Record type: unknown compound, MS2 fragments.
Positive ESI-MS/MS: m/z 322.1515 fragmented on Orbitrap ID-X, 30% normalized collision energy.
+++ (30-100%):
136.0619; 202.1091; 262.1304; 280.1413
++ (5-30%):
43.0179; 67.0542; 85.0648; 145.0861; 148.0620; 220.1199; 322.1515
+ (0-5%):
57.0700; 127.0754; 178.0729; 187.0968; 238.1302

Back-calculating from [M+H]+, 322.1515 - 1.0073 yields a neutral mass of 321.1442 Da.
A 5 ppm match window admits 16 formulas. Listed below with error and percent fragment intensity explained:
C14H19N5O4 +1.6 ppm, 100%
C11H20FN5O5 -1.9 ppm, 48%
C12H21F2N5OS +2.3 ppm, 73%
C15H15N9 -2.5 ppm, 55%
C12H24N3O5P -3.5 ppm, 49%
No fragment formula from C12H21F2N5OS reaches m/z 145.0861, yet C14H19N5O4 explains it as C7H13O3+.
The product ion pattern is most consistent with C14H19N5O4 (mass error +1.6 ppm, RDBE 8).
Product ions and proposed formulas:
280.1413 C12H18N5O3+, loss of ketene (C2H2O)
262.1304 C12H16N5O2+, loss of acetic acid (C2H4O2)
220.1199 C10H14N5O+, loss of C4H6O3
202.1091 C10H12N5+, loss of C4H8O4
145.0861 C7H13O3+, loss of C7H7N5O
136.0619 C5H6N5+, loss of C9H14O4
85.0648 C5H9O+, loss of C9H11N5O3
Possible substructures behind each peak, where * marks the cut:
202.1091 *CC(C*)CCn1cnc2cnc(N)nc21
136.0619 *n1cnc2cnc(N)nc21
Name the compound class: Purines and purine derivatives
Confirmed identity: famciclovir, C14H19N5O4, O=C(C)OCC(CCn1cnc2cnc(N)nc21)COC(C)=O
